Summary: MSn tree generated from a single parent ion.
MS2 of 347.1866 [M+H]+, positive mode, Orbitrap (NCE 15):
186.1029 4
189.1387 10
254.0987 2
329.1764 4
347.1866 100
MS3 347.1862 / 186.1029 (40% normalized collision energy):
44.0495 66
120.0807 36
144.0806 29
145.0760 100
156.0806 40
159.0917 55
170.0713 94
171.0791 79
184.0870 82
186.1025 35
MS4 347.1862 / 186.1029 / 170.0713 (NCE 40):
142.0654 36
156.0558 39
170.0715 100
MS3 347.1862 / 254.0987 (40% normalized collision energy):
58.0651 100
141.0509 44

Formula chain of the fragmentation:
C21H23N4O+, minus C10H11NO gives C11H12N3+, minus CH4 gives C10H8N3+
Formula: C21H22N4O
Smiles: O=C(Cc1ccc2[nH]ncc2c1)N1CC2CN(c3ccccc3)CC2C1
Name: 2-(1H-indazol-5-yl)-1-{5-phenyl-octahydropyrrolo[3,4-c]pyrrol-2-yl}ethan-1-one
